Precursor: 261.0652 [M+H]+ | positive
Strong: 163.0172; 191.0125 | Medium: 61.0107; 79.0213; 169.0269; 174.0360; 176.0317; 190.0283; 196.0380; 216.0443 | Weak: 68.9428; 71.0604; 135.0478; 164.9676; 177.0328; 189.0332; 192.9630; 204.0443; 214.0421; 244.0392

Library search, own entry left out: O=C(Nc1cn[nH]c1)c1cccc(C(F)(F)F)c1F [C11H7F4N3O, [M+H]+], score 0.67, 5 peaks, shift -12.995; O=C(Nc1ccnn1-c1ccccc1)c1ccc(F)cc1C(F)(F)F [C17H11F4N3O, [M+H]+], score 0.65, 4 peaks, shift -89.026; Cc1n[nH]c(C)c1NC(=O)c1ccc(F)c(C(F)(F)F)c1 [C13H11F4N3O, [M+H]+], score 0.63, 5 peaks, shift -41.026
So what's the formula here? C11H8F4N2O
Fragment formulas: 244.0392 C11H6F4NO+, 216.0443 C10H6F4N+, 204.0443 C9H6F4N+, 174.0360 C10H5FNO+, 163.0172 C7H3F4+
What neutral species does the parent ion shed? H3N (ammonia) to 244.0392
Write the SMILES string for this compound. NCc1cc(-c2ccc(F)c(C(F)(F)F)c2)no1
Instrument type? Orbitrap ID-X
CE: NCE 60%
